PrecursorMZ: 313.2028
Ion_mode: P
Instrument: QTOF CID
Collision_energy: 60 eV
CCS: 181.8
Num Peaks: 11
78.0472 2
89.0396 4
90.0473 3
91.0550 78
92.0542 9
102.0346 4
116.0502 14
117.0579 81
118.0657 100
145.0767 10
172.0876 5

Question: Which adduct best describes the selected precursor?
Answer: [M+H]+
Question: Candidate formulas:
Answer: C18H24N4O (+1.6 ppm), C16H29N2O2P (-3.7 ppm), C8H25FN10S (-4.2 ppm), C11H21FN10 (+6.6 ppm); 20 CHNOPSFCl formulas within 10 ppm
Question: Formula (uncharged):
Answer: C18H24N4O
Question: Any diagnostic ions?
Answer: 91.0550 = benzyl/tropylium
Question: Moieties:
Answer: tertiary amine, benzene ring, morpholine
Question: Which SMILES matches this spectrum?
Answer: Cc1cc(CN2CCOC3(CCCC3)C2)ccc1-n1cncn1
Question: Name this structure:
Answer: 9-{[3-methyl-4-(1H-1,2,4-triazol-1-yl)phenyl]methyl}-6-oxa-9-azaspiro[4.5]decane
